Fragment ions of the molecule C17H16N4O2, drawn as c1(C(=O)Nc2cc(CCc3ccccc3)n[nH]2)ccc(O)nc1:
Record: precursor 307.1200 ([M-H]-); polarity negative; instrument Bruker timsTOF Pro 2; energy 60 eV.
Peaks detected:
**abundant (30-100%)** 94.0297,121.0281
**less abundant (5-30%)** 93.0220,119.0249,135.0203
**low abundance (0-5%)** 105.0340,187.0518,212.0801
